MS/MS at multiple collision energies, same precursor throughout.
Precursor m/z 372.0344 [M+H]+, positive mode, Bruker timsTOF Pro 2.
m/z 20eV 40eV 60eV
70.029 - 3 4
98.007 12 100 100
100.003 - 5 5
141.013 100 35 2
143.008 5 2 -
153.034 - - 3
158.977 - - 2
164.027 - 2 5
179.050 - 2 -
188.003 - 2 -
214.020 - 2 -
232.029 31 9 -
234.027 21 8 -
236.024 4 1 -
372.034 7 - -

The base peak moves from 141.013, C5H5N2OS+, at the lowest energy to 98.007, C4H4NS+, at the highest.
{"fragments": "232.029 C10H12Cl2NO+; 141.013 C5H5N2OS+; 98.007 C4H4NS+", "formula": "C15H15Cl2N3O2S", "smiles": "O=C(NCc1nccs1)N1CCOC(c2ccc(Cl)c(Cl)c2)C1"}
